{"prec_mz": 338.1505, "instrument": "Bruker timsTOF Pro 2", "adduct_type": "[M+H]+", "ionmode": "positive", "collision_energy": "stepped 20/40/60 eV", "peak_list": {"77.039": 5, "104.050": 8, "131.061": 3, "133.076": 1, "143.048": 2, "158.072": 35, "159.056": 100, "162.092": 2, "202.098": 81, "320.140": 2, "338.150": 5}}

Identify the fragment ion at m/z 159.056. C9H7N2O+. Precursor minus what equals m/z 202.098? C8H8O2. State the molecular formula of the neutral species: C19H19N3O3. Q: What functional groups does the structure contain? amide; alcohol; benzene ring; pyrazole. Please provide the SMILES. Cn1nc(C(=O)N2CCOc3ccccc3C2CO)c2ccccc21.
